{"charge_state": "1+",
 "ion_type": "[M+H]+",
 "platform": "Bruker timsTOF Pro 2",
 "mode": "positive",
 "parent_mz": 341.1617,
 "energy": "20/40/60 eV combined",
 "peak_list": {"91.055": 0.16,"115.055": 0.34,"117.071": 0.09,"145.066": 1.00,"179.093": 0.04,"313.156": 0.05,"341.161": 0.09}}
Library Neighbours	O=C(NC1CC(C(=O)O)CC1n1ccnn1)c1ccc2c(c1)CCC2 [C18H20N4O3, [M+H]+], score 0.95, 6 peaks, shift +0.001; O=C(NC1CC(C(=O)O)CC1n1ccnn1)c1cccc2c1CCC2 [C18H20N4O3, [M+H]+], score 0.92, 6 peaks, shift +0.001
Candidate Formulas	C9H22FN8O3P (+2.3 ppm), C18H20N4O3 (+2.6 ppm), C12H25ClN4O5 (+9.0 ppm); 48 CHNOPSFCl formulas within 10 ppm
Formula	C18H20N4O3
Fragments	145.066 C10H9O+, 115.055 C9H7+, 91.055 C7H7+
Smiles	N(C(=O)c1ccc(C2CC2)cc1)C1CC(C(=O)O)CC1n1ccnn1
Name	(3R,4S)-3-(4-cyclopropylbenzamido)-4-(1H-1,2,3-triazol-1-yl)cyclopentane-1-carboxylic acid
